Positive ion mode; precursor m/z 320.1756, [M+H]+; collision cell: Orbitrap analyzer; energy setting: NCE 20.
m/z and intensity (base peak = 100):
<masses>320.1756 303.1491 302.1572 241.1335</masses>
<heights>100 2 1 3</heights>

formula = C20H21N3O
smiles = CC1(C)CC(=O)C2=C(C1)Nc1ccccc1NC2c1ccccn1
